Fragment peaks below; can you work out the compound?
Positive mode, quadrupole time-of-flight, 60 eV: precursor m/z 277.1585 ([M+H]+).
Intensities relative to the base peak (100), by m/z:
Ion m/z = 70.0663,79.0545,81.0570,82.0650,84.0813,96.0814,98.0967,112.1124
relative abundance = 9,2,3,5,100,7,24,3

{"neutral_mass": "276.1508", "precursor_ion": "C12H25N2O3S+", "fragments": "98.0967 C6H12N+, 96.0814 C6H10N+, 84.0813 C5H10N+, 82.0650 C5H8N+, 81.0570 C5H7N+, 70.0663 C4H8N+", "formula": "C12H24N2O3S", "rdbe": "2", "groups": "sulfonamide; morpholine", "smiles": "CC1(C)CN(S(=O)(=O)N2CCCCCC2)CCO1", "name": "1-[(2,2-dimethylmorpholin-4-yl)sulfonyl]azepane"}
